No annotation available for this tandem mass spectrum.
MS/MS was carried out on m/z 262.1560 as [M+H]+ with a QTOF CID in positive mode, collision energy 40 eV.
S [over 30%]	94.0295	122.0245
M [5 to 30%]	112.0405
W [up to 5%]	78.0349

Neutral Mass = 261.1477
Precursor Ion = C14H20N3O2+
Fragments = 94.0295 C5H4NO+; 78.0349 C5H4N+
Formula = C14H19N3O2
Rdbe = 7
Smiles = CC(C)Oc1cccnc1-c1nc(C(C)(C)C)no1
